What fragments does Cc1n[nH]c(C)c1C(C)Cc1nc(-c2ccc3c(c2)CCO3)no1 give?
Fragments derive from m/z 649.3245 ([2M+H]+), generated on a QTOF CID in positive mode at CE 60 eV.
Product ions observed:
123.0922  1000 C7H11N2+
165.1019  107
161.0708  70 C9H9N2O+
